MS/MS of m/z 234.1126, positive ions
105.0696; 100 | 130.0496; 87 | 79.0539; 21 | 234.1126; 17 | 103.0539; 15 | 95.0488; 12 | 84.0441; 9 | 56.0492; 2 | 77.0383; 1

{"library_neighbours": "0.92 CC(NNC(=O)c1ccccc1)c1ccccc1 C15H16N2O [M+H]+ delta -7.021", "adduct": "[M+H]+", "candidate_formulas": "C13H15NO3 (+0.6 ppm), C11H17F2NS (+1.5 ppm), C7H16N5O2P (+5.0 ppm); 6 CHNOPSFCl formulas within 5 ppm", "formula": "C13H15NO3", "smiles": "CC(c1ccccc1)N1CC(C(=O)O)CC1=O", "instrument": "Orbitrap ID-X", "collision_energy": "stepped or merged NCE 15/20/60"}
